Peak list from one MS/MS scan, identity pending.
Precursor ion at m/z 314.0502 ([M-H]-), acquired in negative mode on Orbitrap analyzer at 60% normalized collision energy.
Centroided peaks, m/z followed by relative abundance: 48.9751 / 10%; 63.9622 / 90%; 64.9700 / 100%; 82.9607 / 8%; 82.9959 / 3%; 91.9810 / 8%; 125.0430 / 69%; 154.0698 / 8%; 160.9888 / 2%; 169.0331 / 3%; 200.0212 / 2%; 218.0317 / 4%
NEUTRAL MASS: 315.0575
PRECURSOR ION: C11H15F3NO2S2-
FRAGMENTS: 125.0430 C7H9S-; 64.9700 HO2S-; 63.9622 O2S-
FORMULA: C11H16F3NO2S2
RDBE: 3
GROUPS: sulfonamide, thiophene, trifluoromethyl
SMILES: CC(C)(CNS(=O)(=O)CCC(F)(F)F)c1ccsc1
